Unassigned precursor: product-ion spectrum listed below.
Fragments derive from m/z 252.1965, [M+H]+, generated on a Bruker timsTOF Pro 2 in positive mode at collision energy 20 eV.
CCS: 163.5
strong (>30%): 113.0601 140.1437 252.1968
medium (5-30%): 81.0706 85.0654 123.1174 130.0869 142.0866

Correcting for [M+H]+, the parent compound comes out at 252.1965 - 1.0073 = 251.1892 Da.
For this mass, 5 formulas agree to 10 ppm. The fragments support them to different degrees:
C8H25N7S 0.0 ppm, 0%
C15H25NO2 +2.8 ppm, 100%
C8H22FN7O +8.9 ppm, 6%
m/z 140.1437: C9H18N+ (C15H25NO2); unassigned (C8H22FN7O).
C15H25NO2 accounts for the largest share of fragment intensity and is selected (+2.8 ppm, RDBE 4).
Major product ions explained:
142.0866 C7H12NO2+, loss of C8H14
140.1437 C9H18N+, loss of C6H8O2
130.0869 C6H12NO2+, loss of C9H14
123.1174 C9H15+, loss of C6H11NO2
113.0601 C6H9O2+, loss of C9H17N
85.0654 C5H9O+, loss of C10H17NO
81.0706 C6H9+, loss of C9H17NO2
The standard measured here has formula C15H25NO2 and structure O=C(NC1CC1C1CCCCC1)C1CCCOC1.
